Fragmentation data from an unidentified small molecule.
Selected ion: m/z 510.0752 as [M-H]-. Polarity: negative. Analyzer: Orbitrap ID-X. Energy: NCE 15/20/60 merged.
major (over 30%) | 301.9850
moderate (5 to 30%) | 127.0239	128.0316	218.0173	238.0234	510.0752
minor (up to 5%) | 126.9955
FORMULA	C24H21ClF3NO4S
SMILES	CC(c1ccc(F)cc1CCCC(=O)O)N(c1cc(F)ccc1F)S(=O)(=O)c1ccc(Cl)cc1
